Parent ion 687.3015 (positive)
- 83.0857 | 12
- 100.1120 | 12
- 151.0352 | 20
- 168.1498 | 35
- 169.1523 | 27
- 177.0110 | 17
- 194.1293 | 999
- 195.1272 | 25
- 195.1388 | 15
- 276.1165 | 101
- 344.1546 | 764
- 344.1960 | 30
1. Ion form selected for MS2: [2M+H]+
2. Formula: C17H21N5OS
3. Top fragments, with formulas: 344.1546 C17H22N5OS+, 276.1165 C14H18N3OS+, 194.1293 C10H16N3O+
4. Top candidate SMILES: CC(C)(C)C(Cn1ccnc1)NC(=O)Nc1nc2ccccc2s1
5. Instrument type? Bruker timsTOF Pro 2
6. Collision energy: 20/40/60 eV combined
7. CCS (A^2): 260.9
